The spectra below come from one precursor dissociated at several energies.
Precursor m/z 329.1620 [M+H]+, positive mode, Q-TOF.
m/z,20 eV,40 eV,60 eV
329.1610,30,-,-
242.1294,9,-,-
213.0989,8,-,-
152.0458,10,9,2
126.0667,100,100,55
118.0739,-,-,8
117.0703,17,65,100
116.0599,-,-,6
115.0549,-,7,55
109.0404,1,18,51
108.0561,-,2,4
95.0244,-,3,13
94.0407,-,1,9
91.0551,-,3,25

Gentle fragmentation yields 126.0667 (C5H8N3O+) as the main ion, while stronger fragmentation makes 117.0703 (C9H9+) the main ion.
Give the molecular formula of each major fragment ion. 152.0458 C6H6N3O2+, 126.0667 C5H8N3O+, 117.0703 C9H9+, 115.0549 C9H7+, 109.0404 C5H5N2O+, 95.0244 C4H3N2O+, 91.0551 C7H7+
Empirical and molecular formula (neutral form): C17H20N4O3
Which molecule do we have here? 3-(2,3-dihydro-1H-inden-1-yl)-3-(2-hydroxyethyl)-1-(2-methoxypyrimidin-4-yl)urea
Structure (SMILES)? OCCN(C(=O)Nc1ccnc(OC)n1)C1CCc2ccccc21
